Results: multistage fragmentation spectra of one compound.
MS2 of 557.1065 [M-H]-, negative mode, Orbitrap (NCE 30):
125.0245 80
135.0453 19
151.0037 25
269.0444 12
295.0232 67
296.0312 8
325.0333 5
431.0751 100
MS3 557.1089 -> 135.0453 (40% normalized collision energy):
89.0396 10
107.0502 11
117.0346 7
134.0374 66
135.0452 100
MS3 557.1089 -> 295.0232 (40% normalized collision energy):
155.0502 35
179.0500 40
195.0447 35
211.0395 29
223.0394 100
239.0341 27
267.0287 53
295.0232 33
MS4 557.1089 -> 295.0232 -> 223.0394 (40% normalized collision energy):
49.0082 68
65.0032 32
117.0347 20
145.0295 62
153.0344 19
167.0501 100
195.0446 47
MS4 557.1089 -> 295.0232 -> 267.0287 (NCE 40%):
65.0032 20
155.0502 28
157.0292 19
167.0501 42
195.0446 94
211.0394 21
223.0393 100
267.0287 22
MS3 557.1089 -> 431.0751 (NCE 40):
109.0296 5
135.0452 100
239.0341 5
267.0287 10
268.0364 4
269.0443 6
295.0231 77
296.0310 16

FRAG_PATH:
C30H21O11- -(C22H14O9)-> C8H7O2-
C30H21O11- -(C14H14O5)-> C16H7O6- -(C2O3)-> C14H7O3-
C30H21O11- -(C14H14O5)-> C16H7O6- -(CO)-> C15H7O5-
C30H21O11- -(C6H6O3)-> C24H15O8-
Question: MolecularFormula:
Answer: C30H22O11
Question: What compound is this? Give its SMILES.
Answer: O=C1CC(c2ccc(O)cc2)Oc2c1c(O)cc(O)c2C1C(=O)c2c(O)cc(O)cc2OC1c1ccc(O)c(O)c1
